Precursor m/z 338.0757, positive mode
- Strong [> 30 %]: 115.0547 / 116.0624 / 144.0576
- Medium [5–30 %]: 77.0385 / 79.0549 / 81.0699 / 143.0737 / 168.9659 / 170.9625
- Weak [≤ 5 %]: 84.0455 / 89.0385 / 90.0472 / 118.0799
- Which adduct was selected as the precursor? [M+H]+
- Neutral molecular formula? C16H20BrNO2
- Precursor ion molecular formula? C16H21BrNO2+
- What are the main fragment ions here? 168.9659 C7H6Br+; 144.0576 C10H8O+; 143.0737 C10H9N+; 116.0624 C9H8+; 115.0547 C9H7+; 81.0699 C6H9+; 79.0549 C6H7+; 77.0385 C6H5+
- Structural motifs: amide; alcohol; benzene ring; aryl bromide
- SMILES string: O=C(NC1CCC(O)CC1)C1CC1c1cccc(Br)c1
- Instrument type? Bruker timsTOF Pro 2
- Which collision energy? 60 eV
- CCS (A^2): 181.9
